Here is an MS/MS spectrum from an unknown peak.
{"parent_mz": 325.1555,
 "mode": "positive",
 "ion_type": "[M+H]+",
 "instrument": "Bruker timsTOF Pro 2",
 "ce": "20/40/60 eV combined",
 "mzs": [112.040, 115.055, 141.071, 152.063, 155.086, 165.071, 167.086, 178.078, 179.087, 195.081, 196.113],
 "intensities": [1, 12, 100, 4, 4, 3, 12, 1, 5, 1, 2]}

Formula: C19H20N2O3
Smiles: NC(=O)C1(C(=O)N2CC(OCc3cccc4ccccc34)C2)CC1
Name: 1-{3-[(naphthalen-1-yl)methoxy]azetidine-1-carbonyl}cyclopropane-1-carboxamide
